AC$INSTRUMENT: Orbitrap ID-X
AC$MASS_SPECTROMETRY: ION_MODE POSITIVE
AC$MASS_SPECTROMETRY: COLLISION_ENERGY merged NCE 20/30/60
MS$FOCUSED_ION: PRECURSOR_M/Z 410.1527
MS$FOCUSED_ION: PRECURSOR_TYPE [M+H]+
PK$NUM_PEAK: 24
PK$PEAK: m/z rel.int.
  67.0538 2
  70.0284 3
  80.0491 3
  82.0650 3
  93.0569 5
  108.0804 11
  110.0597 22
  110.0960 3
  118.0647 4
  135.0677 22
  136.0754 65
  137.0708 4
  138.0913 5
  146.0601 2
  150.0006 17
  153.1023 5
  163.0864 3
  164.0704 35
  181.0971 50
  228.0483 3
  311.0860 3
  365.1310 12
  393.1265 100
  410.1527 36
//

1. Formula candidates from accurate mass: C20H25F2N3S2 (-0.9 ppm), C22H23N3O3S (-1.4 ppm), C20H17F2N7O (-2.1 ppm); 74 CHNOPSFCl formulas within 5 ppm
2. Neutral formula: C22H23N3O3S
3. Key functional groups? amide; imide; tertiary amine; benzene ring; piperidine
4. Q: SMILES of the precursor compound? c1(Sc2ccccc2)ccccc1N1C(=O)CC(N2CCC(C(N)=O)CC2)C1=O
